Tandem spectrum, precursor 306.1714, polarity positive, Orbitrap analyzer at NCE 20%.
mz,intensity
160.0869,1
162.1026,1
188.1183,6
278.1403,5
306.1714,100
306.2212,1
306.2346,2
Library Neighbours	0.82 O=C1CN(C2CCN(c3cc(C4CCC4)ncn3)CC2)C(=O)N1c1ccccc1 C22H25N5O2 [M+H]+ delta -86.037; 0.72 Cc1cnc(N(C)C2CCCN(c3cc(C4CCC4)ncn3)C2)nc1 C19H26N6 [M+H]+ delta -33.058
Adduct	[M+H]+
Candidate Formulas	C18H19N5 (+0.3 ppm), C10H20F5N5 (+0.8 ppm), C14H24FNO5 (+0.9 ppm), C10H23N7O2S (+2.4 ppm), C15H20FN5O (-3.5 ppm); 8 CHNOPSFCl formulas within 5 ppm
Formula	C18H19N5
Fragments	278.1403 C16H16N5+; 188.1183 C11H14N3+
Groups	benzene ring, imidazole, pyrimidine
Smiles	c1ccc2c(c1)ncn2C1CN(c2cc(C3CCC3)ncn2)C1
